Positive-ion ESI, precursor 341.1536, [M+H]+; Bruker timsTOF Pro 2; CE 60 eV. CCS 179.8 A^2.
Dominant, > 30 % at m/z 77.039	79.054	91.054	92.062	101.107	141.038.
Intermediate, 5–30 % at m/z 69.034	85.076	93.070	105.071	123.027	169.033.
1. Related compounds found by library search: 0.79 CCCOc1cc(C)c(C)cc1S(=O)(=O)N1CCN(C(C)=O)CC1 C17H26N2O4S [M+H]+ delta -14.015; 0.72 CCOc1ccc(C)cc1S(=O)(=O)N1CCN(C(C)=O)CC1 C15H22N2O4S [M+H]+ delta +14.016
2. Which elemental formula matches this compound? C16H24N2O4S
3. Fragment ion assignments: 92.062 C7H8+; 91.054 C7H7+; 77.039 C6H5+
4. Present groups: amide, sulfonamide, benzene ring, piperazine
5. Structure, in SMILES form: CCOc1cc(C)c(C)cc1S(=O)(=O)N1CCN(C(C)=O)CC1
